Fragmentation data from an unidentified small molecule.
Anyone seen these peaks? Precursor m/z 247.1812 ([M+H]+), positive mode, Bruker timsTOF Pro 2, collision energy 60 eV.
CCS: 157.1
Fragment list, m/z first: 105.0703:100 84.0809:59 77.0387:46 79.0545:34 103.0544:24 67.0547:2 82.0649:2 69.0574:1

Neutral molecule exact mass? 246.1732
Assign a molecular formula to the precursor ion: C15H23N2O+
Fragment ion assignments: 105.0703 C8H9+; 103.0544 C8H7+; 84.0809 C5H10N+; 79.0545 C6H7+; 77.0387 C6H5+
Ion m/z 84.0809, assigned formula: C5H10N+
Product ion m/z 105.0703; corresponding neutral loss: C7H14N2O
Any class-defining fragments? 84.0809 = tetrahydropyridinium (piperidine type), 77.0387 = phenyl
Identify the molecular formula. C15H22N2O
Predicted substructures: amide; secondary amine; benzene ring; piperidine
What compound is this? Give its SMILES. CNC1CCCN(C(=O)Cc2ccc(C)cc2)C1
